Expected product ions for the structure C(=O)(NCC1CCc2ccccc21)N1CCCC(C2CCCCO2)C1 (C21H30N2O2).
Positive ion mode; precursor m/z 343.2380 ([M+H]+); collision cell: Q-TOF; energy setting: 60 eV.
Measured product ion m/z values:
67.055 / 16 [C5H7+]
70.066 / 30 [C4H8N+]
77.039 / 25 [C6H5+]
79.055 / 42 [C6H7+]
81.070 / 38 [C6H9+]
82.066 / 17 [C5H8N+]
84.082 / 51 [C5H10N+]
91.055 / 100 [C7H7+]
93.070 / 36 [C7H9+]
96.081 / 39 [C6H10N+]
107.086 / 18 [C8H11+]
110.097 / 27 [C7H12N+]
116.062 / 19 [C9H8+]
131.086 / 72 [C10H11+]
152.144 / 14 [C10H18N+]
170.155 / 78 [C10H20NO+]
